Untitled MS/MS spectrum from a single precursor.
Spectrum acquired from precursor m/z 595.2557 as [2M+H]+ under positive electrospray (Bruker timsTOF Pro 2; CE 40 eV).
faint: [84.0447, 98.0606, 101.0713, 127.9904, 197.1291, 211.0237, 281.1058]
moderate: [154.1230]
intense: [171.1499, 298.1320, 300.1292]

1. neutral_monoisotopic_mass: 297.1244
2. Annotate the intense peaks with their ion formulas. 298.1320 C14H21ClN3O2+, 281.1058 C14H18ClN2O2+, 197.1291 C10H17N2O2+, 171.1499 C9H19N2O+, 154.1230 C9H16NO+, 127.9904 C5H3ClNO+, 101.0713 C4H9N2O+
3. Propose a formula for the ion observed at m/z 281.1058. C14H18ClN2O2+
4. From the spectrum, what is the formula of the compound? C14H20ClN3O2
5. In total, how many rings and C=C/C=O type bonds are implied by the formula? 6
6. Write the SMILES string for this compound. CC(C)(C)C1NC(=O)CCC1NC(=O)c1cc(Cl)c[nH]1
